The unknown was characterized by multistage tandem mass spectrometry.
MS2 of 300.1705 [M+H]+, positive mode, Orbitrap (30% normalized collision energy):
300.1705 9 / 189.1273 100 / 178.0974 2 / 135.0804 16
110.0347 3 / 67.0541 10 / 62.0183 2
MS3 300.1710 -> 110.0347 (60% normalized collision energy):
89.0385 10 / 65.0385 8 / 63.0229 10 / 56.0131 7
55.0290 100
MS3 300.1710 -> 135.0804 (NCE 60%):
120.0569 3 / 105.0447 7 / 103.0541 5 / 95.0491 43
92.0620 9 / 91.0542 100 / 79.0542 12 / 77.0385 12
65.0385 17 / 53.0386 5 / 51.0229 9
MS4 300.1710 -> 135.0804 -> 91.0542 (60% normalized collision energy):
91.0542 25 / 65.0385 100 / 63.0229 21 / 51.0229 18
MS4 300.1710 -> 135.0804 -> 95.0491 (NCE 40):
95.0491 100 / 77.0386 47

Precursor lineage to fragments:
C17H22N3O2+ -(C13H18O)-> C4H4N3O+
C17H22N3O2+ -(C8H11N3O)-> C9H11O+ -(C2H4O)-> C7H7+
C17H22N3O2+ -(C8H11N3O)-> C9H11O+ -(C3H4)-> C6H7O+
Q: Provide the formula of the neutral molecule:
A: C17H21N3O2
Q: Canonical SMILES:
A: COc1cc(C2(C(=O)Nc3cn[nH]c3)CCCC2)ccc1C
